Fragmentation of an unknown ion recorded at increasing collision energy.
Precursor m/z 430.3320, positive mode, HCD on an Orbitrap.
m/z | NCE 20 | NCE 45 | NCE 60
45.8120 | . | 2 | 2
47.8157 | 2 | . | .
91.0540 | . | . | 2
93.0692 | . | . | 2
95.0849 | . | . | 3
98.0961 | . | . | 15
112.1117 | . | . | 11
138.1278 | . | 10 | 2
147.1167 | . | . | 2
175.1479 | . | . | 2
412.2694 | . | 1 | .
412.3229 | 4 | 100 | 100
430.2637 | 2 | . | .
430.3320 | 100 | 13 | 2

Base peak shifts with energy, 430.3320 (C27H44NO3+) first, then 412.3229 (C27H42NO2+) at the top of the ramp.
Adduct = [M+H]+
Fragments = 412.3229 C27H42NO2+; 112.1117 C7H14N+; 98.0961 C6H12N+
Formula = C27H43NO3
Smiles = CC1CCC2N(C1)CC1C3CC4C(CC(=O)C5CC(O)CCC54C)C3CCC1C2(C)O
Reported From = Fritillaria thunbergii, Fritillaria cirrhosa, Fritillaria eduardii and 18 more
